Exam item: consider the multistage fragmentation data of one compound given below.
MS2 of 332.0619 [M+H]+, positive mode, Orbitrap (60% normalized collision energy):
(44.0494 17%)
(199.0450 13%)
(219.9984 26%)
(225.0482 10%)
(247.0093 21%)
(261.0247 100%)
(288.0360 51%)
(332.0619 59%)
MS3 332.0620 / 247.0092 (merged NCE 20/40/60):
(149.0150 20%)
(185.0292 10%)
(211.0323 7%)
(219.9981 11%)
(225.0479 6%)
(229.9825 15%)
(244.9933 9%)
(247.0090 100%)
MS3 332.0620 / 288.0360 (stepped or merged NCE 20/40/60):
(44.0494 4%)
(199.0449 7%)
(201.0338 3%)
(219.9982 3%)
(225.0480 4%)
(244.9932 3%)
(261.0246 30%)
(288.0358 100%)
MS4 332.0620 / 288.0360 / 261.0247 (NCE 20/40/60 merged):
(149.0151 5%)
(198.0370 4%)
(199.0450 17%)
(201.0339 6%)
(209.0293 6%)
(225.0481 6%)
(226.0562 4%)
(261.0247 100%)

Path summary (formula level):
C16H15ClN3OS+, minus C4H7NO gives C12H8ClN2S+
C16H15ClN3OS+, minus C2H4O gives C14H11ClN3S+, minus CHN gives C13H10ClN2S+
FORMULA: C16H14ClN3OS
SMILES: Clc1ccc(-c2csc3ncnc(N4CCOCC4)c23)cc1
